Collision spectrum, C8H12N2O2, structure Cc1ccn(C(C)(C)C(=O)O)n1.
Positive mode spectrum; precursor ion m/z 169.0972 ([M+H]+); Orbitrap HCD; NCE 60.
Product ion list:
[41.0385,22] C3H5+
[42.0338,147]
[45.0335,32] C2H5O+
[56.0494,137]
[59.0491,149] C3H7O+
[83.0603,999] C4H7N2+
[95.0601,26] C5H7N2+
[123.0917,37] C7H11N2+
